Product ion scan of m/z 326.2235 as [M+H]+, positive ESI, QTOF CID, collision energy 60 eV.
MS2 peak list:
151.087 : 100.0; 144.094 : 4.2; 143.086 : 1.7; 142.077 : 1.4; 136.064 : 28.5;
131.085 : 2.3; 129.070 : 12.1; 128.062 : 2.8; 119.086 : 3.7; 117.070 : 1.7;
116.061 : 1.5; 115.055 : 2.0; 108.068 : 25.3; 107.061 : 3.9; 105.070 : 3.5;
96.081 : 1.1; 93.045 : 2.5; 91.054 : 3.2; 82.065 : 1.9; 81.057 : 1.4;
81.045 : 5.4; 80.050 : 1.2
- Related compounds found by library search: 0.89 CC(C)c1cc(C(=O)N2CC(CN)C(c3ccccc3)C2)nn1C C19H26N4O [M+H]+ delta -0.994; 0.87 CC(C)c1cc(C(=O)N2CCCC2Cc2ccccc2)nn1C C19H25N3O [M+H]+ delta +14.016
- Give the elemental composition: C20H27N3O
- Fingerprint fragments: 91.054 = benzyl/tropylium
- Please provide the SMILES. Cc1ccc(C)c(C2CCCN2C(=O)c2cc(C(C)C)n(C)n2)c1
- Which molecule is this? 3-[2-(2,5-dimethylphenyl)pyrrolidine-1-carbonyl]-1-methyl-5-(propan-2-yl)-1H-pyrazole
